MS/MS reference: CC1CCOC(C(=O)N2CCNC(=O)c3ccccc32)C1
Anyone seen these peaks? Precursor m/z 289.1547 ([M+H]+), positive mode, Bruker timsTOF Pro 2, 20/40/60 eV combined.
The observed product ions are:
77.0397 2 C6H5+
79.0551 3 C6H7+
81.0709 6 C6H9+
91.0553 4 C7H7+
99.0815 21 C6H11O+
118.0660 26 C8H8N+
120.0815 10 C8H10N+
145.0765 12 C9H9N2+
146.0610 3 C9H8NO+
163.0875 100 C9H11N2O+
271.1444 12 C16H19N2O2+
289.1557 60 C16H21N2O3+
